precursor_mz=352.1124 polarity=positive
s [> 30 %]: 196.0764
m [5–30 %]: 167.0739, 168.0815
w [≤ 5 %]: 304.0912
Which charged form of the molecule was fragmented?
[M+H]+
Formula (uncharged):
C19H17N3O2S
Main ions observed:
196.0764 C13H10NO+, 168.0815 C12H10N+, 167.0739 C12H9N+
Please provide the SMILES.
c1cccnc1-c1cccc(C(=O)Nc2nc3c(s2)COCC3)c1C
MS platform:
Bruker timsTOF Pro 2
Energy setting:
40 eV
CCS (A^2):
190.5
